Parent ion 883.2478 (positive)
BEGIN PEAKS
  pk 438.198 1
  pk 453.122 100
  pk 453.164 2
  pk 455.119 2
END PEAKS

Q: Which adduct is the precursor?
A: [2M+Na]+
Q: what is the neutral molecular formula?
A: C22H23ClN2O5
Q: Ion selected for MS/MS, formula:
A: C44H46Cl2N4NaO10+
Q: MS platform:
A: Bruker timsTOF Pro 2
Q: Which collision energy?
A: 40 eV
Q: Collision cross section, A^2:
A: 285.1
